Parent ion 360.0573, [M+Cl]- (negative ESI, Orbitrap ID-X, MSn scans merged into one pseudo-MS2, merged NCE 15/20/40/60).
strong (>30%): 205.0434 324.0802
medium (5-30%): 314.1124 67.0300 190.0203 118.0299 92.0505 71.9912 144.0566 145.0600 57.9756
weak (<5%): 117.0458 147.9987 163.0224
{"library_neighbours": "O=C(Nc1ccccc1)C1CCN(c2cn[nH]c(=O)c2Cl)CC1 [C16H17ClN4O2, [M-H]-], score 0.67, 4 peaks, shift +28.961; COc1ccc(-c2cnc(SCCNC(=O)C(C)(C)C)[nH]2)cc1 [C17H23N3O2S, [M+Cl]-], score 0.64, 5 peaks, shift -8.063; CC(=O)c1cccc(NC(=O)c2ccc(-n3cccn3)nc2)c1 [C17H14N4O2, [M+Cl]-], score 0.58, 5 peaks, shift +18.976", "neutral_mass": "325.0885", "formula": "C17H15N3O2S", "smiles": "O=C(Nc1ccccc1)Nc1nc(-c2ccc(OC)cc2)cs1"}
